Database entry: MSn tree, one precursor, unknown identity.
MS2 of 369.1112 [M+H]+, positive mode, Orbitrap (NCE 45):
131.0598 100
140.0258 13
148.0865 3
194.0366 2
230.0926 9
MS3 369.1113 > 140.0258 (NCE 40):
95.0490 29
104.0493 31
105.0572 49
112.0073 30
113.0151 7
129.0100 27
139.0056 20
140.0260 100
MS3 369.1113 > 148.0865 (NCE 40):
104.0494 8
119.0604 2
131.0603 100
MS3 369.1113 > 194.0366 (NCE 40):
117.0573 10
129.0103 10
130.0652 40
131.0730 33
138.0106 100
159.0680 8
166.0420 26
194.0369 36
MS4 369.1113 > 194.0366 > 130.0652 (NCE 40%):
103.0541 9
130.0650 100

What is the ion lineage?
C19H18ClN4O2+ -(C12H11N3O2)-> C7H7ClN+
C19H18ClN4O2+ -(C11H8ClNO2)-> C8H10N3+
C19H18ClN4O2+ -(C9H9N3O)-> C10H9ClNO+ -(CHClO)-> C9H8N+
Empirical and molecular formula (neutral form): C19H17ClN4O2. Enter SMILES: O=C(NCc1nc2ccccc2[nH]1)C1CC(=O)N(c2ccc(Cl)cc2)C1.
